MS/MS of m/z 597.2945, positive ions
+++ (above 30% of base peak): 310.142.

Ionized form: [2M+Na]+
Molecular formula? C17H21NO3
Deduce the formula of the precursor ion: C34H42N2NaO6+
Fragment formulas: 310.142 C17H21NNaO3+
Instrument: Bruker timsTOF Pro 2
Energy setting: 60 eV
CCS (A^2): 227.9
